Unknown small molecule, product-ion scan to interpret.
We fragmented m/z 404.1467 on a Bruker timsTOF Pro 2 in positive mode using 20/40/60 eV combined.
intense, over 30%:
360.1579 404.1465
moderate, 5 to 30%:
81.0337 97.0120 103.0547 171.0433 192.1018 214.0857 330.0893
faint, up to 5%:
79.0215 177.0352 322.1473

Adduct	[M+Na]+
Precursor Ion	C22H23NNaO5+
Formula	C22H23NO5
Smiles	COc1cc2c(cc1OC)C(CC(=O)O)N(C(=O)C1Cc3ccccc31)CC2
